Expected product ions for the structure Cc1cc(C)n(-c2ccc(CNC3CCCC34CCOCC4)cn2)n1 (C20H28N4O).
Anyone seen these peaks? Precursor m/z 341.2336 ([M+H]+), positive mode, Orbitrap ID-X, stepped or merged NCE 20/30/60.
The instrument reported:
<peaks>
* (118.0649 : 7) (C8H8N+)
* (124.0755 : 9) (C7H10NO+)
* (135.0915 : 22) (C8H11N2+)
* (143.0729 : 18) (C10H9N+)
* (145.0759 : 7) (C9H9N2+)
* (186.1027 : 100) (C11H12N3+)
* (206.1655 : 43)
* (341.2343 : 8) (C20H29N4O+)
</peaks>
